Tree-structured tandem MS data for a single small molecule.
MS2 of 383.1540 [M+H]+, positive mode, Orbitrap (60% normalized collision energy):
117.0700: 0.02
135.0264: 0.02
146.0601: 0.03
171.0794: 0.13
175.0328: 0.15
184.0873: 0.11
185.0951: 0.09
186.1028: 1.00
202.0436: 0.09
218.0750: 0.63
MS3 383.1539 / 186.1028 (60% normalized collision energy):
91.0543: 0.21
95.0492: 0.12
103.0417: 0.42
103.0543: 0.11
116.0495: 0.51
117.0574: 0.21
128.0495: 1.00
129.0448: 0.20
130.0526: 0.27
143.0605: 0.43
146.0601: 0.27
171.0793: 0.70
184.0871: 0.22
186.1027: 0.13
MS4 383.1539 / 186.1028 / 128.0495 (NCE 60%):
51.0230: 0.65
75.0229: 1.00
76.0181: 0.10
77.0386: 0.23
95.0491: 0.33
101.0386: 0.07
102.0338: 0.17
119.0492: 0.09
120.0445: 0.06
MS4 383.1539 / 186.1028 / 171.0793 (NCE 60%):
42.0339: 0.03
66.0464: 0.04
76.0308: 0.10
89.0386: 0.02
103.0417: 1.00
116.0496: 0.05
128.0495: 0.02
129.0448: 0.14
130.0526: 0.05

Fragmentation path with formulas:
C20H23N4O2S+, minus C9H11NO2S gives C11H12N3+, minus C2H6N2 gives C9H6N+
C20H23N4O2S+, minus C9H11NO2S gives C11H12N3+, minus CH3 gives C10H9N3+
{"formula": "C20H22N4O2S", "smiles": "CCc1ccccc1-n1c(COc2ccccc2C)nnc1SCC(N)=O", "name": "A2ti-1"}
